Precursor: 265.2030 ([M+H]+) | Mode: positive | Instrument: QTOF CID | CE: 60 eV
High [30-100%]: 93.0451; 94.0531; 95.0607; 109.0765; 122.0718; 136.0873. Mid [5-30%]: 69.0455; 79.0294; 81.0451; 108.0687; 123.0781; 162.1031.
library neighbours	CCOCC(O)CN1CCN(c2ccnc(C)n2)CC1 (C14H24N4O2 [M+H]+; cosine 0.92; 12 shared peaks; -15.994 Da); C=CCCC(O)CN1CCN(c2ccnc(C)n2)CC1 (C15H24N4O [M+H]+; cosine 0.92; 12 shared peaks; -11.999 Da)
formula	C14H24N4O
fragments	136.0873 C7H10N3+; 122.0718 C6H8N3+; 95.0607 C5H7N2+; 94.0531 C5H6N2+; 93.0451 C5H5N2+
rdbe	5
smiles	CCC(CN1CCN(c2ccnc(C)n2)CC1)OC
name	4-[4-(2-methoxybutyl)piperazin-1-yl]-2-methylpyrimidine
